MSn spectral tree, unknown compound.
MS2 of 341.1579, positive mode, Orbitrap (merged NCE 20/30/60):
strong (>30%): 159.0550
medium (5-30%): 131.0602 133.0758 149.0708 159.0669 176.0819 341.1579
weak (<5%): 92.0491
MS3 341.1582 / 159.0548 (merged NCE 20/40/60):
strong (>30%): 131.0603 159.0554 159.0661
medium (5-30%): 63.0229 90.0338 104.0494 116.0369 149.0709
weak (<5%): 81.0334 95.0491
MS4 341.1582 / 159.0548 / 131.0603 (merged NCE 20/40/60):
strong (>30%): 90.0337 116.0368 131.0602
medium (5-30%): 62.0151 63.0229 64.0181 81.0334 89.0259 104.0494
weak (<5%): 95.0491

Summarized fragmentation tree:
C16H20F3N4O+, minus C7H13F3N2 gives C9H7N2O+, minus CO gives C8H7N2+
{"adduct": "[M+H]+", "formula": "C16H19F3N4O", "smiles": "Cn1cnc2cc(C(=O)NC3CCN(CC(F)(F)F)CC3)ccc21"}
